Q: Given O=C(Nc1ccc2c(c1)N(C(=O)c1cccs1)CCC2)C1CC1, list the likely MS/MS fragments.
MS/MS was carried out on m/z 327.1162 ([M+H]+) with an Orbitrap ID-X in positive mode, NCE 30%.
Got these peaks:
x <- c(69.033, 95.013, 110.990, 138.066, 147.055, 175.087, 215.082, 215.120, 225.103, 241.080, 243.113, 259.090, 309.106)
y <- c(42, 12, 17, 2, 29, 25, 100, 2, 33, 2, 4, 53, 6)
annotation <- c("C4H5O+", NA, "C5H3OS+", NA, NA, "C10H11N2O+", "C12H11N2O2+", NA, "C14H13N2O+", "C14H13N2S+", "C14H15N2O2+", "C14H15N2OS+", "C18H17N2OS+")
